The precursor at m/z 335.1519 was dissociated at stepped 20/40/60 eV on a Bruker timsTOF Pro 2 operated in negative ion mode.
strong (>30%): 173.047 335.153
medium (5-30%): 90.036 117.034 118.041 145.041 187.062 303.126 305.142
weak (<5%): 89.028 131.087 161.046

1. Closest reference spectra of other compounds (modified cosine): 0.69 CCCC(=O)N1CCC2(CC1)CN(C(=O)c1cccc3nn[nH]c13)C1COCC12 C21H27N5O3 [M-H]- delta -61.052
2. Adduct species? [M-H]-
3. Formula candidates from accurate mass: C19H20N4O2 (+1.6 ppm), C17H19F3N4 (+8.9 ppm), C13H24F4O5 (+9.5 ppm); 44 CHNOPSFCl formulas within 10 ppm
4. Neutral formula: C19H20N4O2
5. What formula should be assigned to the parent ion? C19H19N4O2-
6. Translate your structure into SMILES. c1cccc(C2(CO)CCCN(C(=O)c3ccc4[nH]nnc4c3)C2)c1
7. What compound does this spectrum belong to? [1-(1H-1,2,3-benzotriazole-5-carbonyl)-3-phenylpiperidin-3-yl]methanol
